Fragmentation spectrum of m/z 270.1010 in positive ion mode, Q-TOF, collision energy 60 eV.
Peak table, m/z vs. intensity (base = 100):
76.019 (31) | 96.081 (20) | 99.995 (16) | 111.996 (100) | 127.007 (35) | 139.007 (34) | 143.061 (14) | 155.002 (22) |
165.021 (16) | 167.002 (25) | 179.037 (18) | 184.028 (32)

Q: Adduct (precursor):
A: [M+H]+
Q: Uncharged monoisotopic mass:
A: 269.0931
Q: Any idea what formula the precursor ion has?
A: C12H17ClN3O2+
Q: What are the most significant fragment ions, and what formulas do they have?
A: 184.028 C7H7ClN3O+; 139.007 C6H4ClN2+; 127.007 C5H4ClN2+; 111.996 C5H3ClN+; 76.019 C5H2N+
Q: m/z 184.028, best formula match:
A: C7H7ClN3O+
Q: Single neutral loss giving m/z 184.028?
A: C5H10O
Q: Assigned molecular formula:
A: C12H16ClN3O2
Q: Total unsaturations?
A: 6
Q: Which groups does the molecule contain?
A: amide, alcohol, aniline nitrogen, pyridine, pyrrolidine, aryl chloride
Q: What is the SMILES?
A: CC(O)C1CCCN1c1ncc(C(N)=O)cc1Cl
